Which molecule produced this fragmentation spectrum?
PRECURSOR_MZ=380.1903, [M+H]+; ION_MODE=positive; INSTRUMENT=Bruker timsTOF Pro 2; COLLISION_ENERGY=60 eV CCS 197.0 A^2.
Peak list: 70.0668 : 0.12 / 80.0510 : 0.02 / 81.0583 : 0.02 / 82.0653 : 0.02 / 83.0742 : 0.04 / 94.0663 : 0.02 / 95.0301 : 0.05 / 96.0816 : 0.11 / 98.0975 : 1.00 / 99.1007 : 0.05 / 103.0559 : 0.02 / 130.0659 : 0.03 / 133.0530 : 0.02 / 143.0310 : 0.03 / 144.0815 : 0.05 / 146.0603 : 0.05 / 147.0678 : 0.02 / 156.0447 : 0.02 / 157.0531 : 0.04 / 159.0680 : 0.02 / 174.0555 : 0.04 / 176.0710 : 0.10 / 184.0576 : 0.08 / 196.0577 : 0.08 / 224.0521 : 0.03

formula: C18H23F2N5O2
rdbe: 9
groups: amide, tertiary amine, benzene ring, piperidine
smiles: Cc1c(C(=O)N(C)C2CCN(C)CC2)nnn1-c1ccc(OC(F)F)cc1
